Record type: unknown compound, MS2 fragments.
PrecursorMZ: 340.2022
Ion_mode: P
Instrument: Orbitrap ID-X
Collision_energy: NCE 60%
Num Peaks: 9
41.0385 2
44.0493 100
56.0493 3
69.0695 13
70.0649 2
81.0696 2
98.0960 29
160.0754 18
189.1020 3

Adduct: [M+H]+
Neutral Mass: 339.1947
Formula: C20H25N3O2
Rdbe: 10
Groups: urea; benzene ring; pyridine; piperidine
Smiles: c1(OCC2CCCN(C(=O)Nc3cc(C)cc(C)c3)C2)ccncc1
